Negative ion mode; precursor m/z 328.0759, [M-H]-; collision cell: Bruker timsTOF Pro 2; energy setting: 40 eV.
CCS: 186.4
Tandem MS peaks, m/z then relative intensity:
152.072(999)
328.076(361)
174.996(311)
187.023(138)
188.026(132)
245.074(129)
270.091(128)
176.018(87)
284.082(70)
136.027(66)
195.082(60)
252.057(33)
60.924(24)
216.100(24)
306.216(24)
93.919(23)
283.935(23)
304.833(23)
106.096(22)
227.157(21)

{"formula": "C16H15N3O3S", "smiles": "c1(NC(=O)c2coc(C3CCOCC3)n2)ccc2ncsc2c1"}
